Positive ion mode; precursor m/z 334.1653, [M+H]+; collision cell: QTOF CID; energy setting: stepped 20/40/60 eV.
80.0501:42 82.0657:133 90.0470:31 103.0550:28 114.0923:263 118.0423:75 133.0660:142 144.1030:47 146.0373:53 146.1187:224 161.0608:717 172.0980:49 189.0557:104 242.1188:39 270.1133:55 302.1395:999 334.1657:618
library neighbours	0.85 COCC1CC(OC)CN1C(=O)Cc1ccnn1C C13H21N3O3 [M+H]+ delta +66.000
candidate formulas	C11H23N7O3S (-0.9 ppm), C18H23NO5 (+1.2 ppm), C13H26F3NO3S (-1.6 ppm), C19H19N5O (-2.8 ppm), C15H27NO5S (-8.9 ppm); 39 CHNOPSFCl formulas within 10 ppm
formula	C18H23NO5
precursor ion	C18H24NO5+
fragments	302.1395 C17H20NO4+; 161.0608 C10H9O2+; 114.0923 C6H12NO+
neutral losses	CH4O (methanol) to 302.1395
groups	amide; methoxy; benzene ring; pyrrolidine; furan
smiles	COCC1CC(OC)CN1C(=O)Cc1coc2cc(OC)ccc12
